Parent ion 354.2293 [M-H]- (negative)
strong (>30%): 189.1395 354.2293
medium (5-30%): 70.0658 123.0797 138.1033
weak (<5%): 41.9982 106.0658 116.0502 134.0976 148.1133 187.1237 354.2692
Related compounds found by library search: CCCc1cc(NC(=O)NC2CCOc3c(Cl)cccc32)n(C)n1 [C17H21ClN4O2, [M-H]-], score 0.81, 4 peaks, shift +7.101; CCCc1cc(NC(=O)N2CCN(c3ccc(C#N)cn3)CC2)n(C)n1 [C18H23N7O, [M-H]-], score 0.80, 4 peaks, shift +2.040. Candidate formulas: C20H37NS2 (-0.5 ppm), C20H29N5O (-1.8 ppm), C13H34N5O4P (+4.9 ppm); 10 CHNOPSFCl formulas within 5 ppm. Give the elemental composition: C20H29N5O. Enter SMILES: CCCc1cc(NC(=O)N2Cc3ccccc3N(C)CC2CC)n(C)n1. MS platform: Orbitrap ID-X. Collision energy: NCE 20/30/60 merged.
